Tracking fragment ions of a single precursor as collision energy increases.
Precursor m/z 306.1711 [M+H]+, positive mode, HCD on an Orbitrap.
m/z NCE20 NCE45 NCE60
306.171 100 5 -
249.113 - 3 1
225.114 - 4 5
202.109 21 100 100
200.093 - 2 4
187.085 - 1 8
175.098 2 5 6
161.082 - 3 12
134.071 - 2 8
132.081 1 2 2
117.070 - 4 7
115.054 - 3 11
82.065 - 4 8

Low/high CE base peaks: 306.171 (C18H20N5+) / 202.109 (C10H12N5+).
Fragments	202.109 C10H12N5+, 161.082 C8H9N4+, 115.054 C9H7+
Formula	C18H19N5
Smiles	Cc1cc(C)n(-c2nccnc2N2CCc3ccccc3C2)n1
